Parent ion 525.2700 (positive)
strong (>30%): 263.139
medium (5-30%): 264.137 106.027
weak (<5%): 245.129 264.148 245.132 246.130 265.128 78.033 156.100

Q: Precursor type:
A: [2M+H]+
Q: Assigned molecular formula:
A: C14H18N2O3
Q: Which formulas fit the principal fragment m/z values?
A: 263.139 C14H19N2O3+, 106.027 C6H4NO+
Q: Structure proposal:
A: C1C(CCC(=O)O)CCCN1C(=O)c1cccnc1
Q: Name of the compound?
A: 3-[1-(pyridine-3-carbonyl)piperidin-3-yl]propanoic acid
Q: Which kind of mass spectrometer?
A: Bruker timsTOF Pro 2
Q: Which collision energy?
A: 40 eV
Q: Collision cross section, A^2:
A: 217.7
